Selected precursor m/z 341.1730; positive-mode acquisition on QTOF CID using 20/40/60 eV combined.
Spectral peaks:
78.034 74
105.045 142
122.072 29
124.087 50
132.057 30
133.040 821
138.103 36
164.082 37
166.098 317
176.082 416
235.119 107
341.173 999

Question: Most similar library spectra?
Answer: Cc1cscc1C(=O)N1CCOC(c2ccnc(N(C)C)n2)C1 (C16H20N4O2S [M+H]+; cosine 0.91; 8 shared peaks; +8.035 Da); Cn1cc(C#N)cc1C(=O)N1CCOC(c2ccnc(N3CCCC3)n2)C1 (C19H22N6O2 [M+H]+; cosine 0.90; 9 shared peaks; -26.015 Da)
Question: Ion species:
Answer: [M+H]+
Question: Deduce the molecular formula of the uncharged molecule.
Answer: C17H20N6O2
Question: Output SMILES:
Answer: CN(C)c1nccc(C2CN(C(=O)c3cc(C#N)cn3C)CCO2)n1
